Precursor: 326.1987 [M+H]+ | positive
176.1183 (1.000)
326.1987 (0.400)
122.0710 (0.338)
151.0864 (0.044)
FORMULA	C18H23N5O
PRECURSOR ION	C18H24N5O+
FRAGMENTS	176.1183 C10H14N3+, 151.0864 C8H11N2O+, 122.0710 C6H8N3+
SMILES	Cc1ccnc(N2CCC(n3nc4c(cc3=O)CCCC4)CC2)n1
INSTRUMENT	Orbitrap ID-X
COLLISION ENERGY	NCE 30%
